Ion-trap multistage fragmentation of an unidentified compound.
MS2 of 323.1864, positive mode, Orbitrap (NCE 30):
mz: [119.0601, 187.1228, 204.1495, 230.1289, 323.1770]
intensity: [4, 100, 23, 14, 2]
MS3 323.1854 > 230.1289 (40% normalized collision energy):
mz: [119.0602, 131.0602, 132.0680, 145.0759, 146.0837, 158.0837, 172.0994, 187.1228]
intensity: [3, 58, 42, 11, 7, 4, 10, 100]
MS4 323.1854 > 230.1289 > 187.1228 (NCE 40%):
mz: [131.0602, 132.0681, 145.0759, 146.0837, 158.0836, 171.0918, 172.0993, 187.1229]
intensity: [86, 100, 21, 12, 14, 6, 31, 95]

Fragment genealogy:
C19H23N4O+ -(C6H7N)-> C13H16N3O+ -(CHNO)-> C12H15N2+
Anyone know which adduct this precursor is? [M+H]+
Formula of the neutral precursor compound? C19H22N4O
Candidate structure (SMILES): c1ccc2nc(C(NC(=O)Nc3ccccc3)C(C)CC)[nH]c2c1
